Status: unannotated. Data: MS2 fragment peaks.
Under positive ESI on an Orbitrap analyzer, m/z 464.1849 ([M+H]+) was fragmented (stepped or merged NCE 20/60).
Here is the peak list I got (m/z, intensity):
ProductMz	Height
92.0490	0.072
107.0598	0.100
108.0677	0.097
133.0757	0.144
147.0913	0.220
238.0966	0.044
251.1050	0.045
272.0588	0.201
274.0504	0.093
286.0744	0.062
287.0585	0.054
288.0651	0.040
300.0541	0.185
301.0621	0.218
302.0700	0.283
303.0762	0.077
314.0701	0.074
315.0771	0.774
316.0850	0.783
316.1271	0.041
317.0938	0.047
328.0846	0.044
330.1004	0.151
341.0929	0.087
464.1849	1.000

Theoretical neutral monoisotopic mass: 463.1775. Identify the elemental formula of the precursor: C25H27ClN5O2+. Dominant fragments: 330.1004 C17H17ClN3O2+, 316.0850 C16H15ClN3O2+, 315.0771 C16H14ClN3O2+, 272.0588 C14H11ClN3O+, 147.0913 C9H11N2+. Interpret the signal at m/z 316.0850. C16H15ClN3O2+. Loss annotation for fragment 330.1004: C8H10N2. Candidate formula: C25H26ClN5O2. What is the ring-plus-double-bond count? 15. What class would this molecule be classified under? Organoheterocyclic compounds > Azoles > Imidazoles. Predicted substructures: methoxy; secondary amine; aniline nitrogen; benzene ring; pyridine; pyrrolidine; imidazole. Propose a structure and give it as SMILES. c1(OC)cc(OC)c(-c2cn3ccc(N4CCC(NCc5ccncc5)C4)cc3n2)cc1Cl.
